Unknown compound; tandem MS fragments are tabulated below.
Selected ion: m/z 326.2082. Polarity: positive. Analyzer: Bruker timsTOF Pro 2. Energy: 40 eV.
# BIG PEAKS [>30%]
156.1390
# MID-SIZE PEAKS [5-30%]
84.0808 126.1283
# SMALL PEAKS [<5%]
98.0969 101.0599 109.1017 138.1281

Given [M+H]+, one obtains M = 326.2082 - 1.0073 = 325.2009 Da.
My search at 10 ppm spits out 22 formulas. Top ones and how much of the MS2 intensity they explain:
C9H27N9O2S +0.3 ppm, 100%
C16H27N3O4 +2.4 ppm, 100%
C14H24FN7O -5.3 ppm, 100%
On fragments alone C16H27N3O4 and C9H27N9O2S are a draw. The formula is C16H27N3O4 (+2.4 ppm, RDBE 5).
My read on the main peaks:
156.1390 C9H18NO+, loss of C7H10N2O3
126.1283 C8H16N+, loss of C8H12N2O4
98.0969 C6H12N+, loss of C10H16N2O4
84.0808 C5H10N+, loss of C11H18N2O4
Likely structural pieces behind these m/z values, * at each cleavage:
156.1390 *CN1CC(C)(C)OC(C)(C)C1
The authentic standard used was 4-{[5-(3-methoxyoxolan-3-yl)-1,3,4-oxadiazol-2-yl]methyl}-2,2,6,6-tetramethylmorpholine, C16H27N3O4, SMILES COC1(c2nnc(CN3CC(C)(C)OC(C)(C)C3)o2)CCOC1.
